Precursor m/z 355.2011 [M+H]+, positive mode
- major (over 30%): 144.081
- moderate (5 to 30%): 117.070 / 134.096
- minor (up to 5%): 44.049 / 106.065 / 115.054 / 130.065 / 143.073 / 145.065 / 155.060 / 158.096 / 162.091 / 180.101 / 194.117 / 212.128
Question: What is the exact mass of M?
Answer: 354.1943
Question: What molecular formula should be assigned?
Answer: C21H26N2O3
Question: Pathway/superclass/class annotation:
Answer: Alkaloids / Tryptophan alkaloids / Yohimbine-like alkaloids
Question: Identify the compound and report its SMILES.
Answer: COC(=O)C1C(O)CCC2CN3CCc4c([nH]c5ccccc45)C3CC21
Question: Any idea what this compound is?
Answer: .beta.-Yohimbine
Question: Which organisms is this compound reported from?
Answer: Catharanthus roseus, Rauvolfia serpentina, Uncaria callophylla and others
Question: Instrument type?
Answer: Orbitrap ID-X
Question: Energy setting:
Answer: NCE 60%
